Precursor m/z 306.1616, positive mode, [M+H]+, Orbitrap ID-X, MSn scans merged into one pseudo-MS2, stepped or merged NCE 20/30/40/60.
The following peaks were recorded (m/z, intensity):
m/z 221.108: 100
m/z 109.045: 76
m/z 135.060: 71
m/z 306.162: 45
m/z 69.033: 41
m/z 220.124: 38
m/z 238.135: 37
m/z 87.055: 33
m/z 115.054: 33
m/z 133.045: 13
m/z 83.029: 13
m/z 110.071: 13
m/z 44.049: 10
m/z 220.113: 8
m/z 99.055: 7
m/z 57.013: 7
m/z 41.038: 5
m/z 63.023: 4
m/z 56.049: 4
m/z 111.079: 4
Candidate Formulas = C7H22F2N7O2P (+0.8 ppm), C16H20FN3O2 (+1.2 ppm), C11H23F4N3S (-1.8 ppm); 13 CHNOPSFCl formulas within 5 ppm
Formula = C16H20FN3O2
Smiles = O=C(NCC(Cc1cccc(F)c1)N1CCNC1=O)C1CC1
